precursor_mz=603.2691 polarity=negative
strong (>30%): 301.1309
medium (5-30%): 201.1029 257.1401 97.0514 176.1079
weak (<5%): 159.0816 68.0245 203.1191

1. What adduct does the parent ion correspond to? [2M-H]-
2. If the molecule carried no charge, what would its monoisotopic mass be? 302.1379
3. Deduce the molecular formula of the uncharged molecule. C15H18N4O3
4. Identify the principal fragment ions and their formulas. 301.1309 C15H17N4O3-; 176.1079 C11H14NO-; 97.0514 C3H5N4-
5. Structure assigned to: 2-{3-[3-(2,4-dimethylphenyl)propanamido]-1H-1,2,4-triazol-1-yl}acetic acid
6. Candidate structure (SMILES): Cc1ccc(CCC(=O)Nc2ncn(CC(=O)O)n2)c(C)c1
7. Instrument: Bruker timsTOF Pro 2
8. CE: stepped 20/40/60 eV
9. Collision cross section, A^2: 237.3
